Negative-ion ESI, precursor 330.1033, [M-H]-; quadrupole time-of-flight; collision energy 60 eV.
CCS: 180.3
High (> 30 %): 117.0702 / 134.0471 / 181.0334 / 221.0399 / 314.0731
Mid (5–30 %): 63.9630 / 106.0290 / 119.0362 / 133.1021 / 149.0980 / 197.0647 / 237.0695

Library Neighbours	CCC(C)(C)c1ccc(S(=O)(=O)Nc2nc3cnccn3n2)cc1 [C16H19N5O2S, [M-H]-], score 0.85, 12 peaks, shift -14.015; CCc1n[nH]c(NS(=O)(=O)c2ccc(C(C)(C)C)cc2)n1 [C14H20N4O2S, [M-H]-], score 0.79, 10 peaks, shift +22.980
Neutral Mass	331.1103
Formula	C15H17N5O2S
Rdbe	10
Smiles	CCc1ccc(S(=O)(=O)Nc2nc3cnccn3n2)cc1CC
